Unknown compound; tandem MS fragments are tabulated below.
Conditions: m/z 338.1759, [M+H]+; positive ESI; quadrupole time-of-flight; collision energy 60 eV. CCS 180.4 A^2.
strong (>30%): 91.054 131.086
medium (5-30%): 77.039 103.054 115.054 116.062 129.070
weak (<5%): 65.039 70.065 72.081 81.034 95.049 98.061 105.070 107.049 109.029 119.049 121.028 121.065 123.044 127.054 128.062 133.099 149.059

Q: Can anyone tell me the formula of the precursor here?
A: C21H24NO3+
Q: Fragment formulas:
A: 131.086 C10H11+, 116.062 C9H8+, 91.054 C7H7+
Q: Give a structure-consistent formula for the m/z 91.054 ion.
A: C7H7+
Q: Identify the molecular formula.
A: C21H23NO3
Q: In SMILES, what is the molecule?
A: CN(CC1COc2ccccc2O1)C(=O)Cc1ccc2c(c1)CCC2
